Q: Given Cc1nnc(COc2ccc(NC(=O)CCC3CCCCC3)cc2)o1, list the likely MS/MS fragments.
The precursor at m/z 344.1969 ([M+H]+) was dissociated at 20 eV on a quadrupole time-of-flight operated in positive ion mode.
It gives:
108.045 129
109.052 233
121.101 73
147.056 93
151.063 385
206.093 313
247.157 231
344.197 999
CCS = 190.9
